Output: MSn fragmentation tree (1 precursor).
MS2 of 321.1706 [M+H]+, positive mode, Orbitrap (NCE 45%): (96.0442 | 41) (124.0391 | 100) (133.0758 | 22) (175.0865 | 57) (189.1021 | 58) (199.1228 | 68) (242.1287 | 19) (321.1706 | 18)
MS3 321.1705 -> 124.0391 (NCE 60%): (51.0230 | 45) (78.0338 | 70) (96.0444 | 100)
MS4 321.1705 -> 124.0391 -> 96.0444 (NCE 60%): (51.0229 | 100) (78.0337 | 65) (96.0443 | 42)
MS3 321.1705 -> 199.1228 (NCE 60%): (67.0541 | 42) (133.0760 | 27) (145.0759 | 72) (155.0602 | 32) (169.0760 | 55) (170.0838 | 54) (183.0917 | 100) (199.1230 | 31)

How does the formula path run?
C19H21N4O+ -(C6H6N2O)-> C13H15N2+
Neutral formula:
C19H20N4O
Give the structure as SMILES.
Cn1c(C2CCCCN2C(=O)c2ccccn2)nc2ccccc21
